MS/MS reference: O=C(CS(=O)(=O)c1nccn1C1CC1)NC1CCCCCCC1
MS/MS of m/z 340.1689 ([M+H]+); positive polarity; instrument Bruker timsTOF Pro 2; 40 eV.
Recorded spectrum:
strong (>30%): 109.0763 213.0332
medium (5-30%): 69.0703 107.0606 121.0763 149.0715 215.0301 230.0590
Collision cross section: 184.0
